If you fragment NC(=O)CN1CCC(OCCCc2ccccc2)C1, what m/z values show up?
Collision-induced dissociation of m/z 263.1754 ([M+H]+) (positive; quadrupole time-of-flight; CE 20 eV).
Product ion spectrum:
- 82.065 / 22 C5H8N+
- 84.081 / 4 C5H10N+
- 99.092 / 9 C5H11N2+
- 127.087 / 35 C6H11N2O+
- 218.154 / 100 C14H20NO+
- 263.176 / 92 C15H23N2O2+
